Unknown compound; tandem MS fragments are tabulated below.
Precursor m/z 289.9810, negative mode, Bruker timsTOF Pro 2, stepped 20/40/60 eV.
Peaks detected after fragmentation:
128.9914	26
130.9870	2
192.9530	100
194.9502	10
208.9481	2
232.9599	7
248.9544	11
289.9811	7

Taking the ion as [M-H]-, the neutral mass is 289.9810 + 1.0073 = 290.9883 Da.
Candidates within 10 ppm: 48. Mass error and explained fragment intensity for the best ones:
C9H7ClFN3O3S +0.7 ppm, 100%
C6H5ClF3N3O5 +4.4 ppm, 100%
C8H10N3O3PS2 -6.3 ppm, 100%
On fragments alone C9H7ClFN3O3S and C6H5ClF3N3O5 are a draw. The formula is C9H7ClFN3O3S (+0.7 ppm, RDBE 7).
How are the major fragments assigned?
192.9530 C6H3ClFO2S-, loss of C3H3N3O
128.9914 C6H3ClF-, loss of C3H3N3O3S
Possible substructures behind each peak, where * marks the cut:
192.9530 *S(=O)(=O)c1ccc(F)cc1Cl
128.9914 *c1ccc(F)cc1Cl
Assigned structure Cc1nonc1NS(=O)(=O)c1ccc(F)cc1Cl; molecular formula C9H7ClFN3O3S.
